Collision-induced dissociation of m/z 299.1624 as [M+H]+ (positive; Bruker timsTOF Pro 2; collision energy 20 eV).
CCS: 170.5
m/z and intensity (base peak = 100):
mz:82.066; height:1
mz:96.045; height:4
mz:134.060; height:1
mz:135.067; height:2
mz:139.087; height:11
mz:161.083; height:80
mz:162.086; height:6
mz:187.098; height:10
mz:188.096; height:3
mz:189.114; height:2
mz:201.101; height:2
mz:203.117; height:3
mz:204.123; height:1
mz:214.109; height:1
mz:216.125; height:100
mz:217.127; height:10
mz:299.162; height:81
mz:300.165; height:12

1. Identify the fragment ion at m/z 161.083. C8H9N4+
2. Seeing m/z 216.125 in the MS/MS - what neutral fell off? C4H5NO
3. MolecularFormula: C15H18N6O
4. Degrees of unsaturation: 10
5. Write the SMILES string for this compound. Cc1cc(CN2CCN(c3ccc(C#N)c(N)n3)CC2)on1
